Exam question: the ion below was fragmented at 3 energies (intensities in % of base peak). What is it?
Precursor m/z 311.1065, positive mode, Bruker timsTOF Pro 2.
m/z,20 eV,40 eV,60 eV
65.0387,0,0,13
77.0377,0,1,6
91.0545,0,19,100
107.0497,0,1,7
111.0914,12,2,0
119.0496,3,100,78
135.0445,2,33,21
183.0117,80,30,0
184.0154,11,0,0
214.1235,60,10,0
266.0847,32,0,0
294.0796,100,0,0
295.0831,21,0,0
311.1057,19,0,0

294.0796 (C14H16NO4S+) rules the low-energy spectrum, and 91.0545 (C7H7+) rules the high-energy one.
Adduct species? [M+H]+
From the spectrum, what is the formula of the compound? C14H18N2O4S
Report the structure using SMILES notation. CC1CN(S(=O)(=O)c2ccc3c(c2)CCO3)CC1C(N)=O
